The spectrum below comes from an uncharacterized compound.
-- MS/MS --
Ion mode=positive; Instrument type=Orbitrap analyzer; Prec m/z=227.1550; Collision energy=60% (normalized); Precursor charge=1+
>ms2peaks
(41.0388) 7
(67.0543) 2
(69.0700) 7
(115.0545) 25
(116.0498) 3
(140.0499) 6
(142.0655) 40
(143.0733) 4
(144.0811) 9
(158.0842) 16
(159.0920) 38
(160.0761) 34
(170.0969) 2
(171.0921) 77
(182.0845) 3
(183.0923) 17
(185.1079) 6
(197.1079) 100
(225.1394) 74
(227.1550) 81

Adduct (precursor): [M+H]+. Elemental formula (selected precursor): C15H19N2+. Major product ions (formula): 197.1079 C13H13N2+; 183.0923 C12H11N2+; 171.0921 C11H11N2+; 159.0920 C10H11N2+; 142.0655 C10H8N+. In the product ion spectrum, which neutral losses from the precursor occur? C5H11N (piperidine) to 142.0655. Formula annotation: C15H18N2. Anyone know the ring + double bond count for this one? 8. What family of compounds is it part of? Quinolines and derivatives / Aminoquinolines and derivatives. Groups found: aniline nitrogen, benzene ring, pyridine, piperidine. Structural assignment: Cc1cc(N2CCCCC2)nc2ccccc12.
